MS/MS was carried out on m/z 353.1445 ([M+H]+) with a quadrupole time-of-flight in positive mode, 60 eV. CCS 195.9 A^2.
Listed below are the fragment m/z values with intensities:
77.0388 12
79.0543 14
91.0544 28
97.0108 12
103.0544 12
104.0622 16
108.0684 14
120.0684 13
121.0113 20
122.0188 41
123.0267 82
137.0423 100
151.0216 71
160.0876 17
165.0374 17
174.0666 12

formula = C19H20N4OS
smiles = CSc1ccc(C)c(C(=O)Nc2ccc(-n3nc(C)cc3C)nc2)c1
name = N-[6-(3,5-dimethyl-1H-pyrazol-1-yl)pyridin-3-yl]-2-methyl-5-(methylsulfanyl)benzamide
